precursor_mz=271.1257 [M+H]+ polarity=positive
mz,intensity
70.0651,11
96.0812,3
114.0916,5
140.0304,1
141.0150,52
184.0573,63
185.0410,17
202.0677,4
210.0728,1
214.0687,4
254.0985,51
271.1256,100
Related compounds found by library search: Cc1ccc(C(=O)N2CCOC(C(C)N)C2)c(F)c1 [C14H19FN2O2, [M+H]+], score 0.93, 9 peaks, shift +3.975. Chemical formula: C13H16F2N2O2. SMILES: CC(N)C1CN(C(=O)c2cccc(F)c2F)CCO1. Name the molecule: 1-[4-(2,3-difluorobenzoyl)morpholin-2-yl]ethan-1-amine. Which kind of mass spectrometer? Bruker timsTOF Pro 2. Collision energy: 20 eV. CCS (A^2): 155.9.
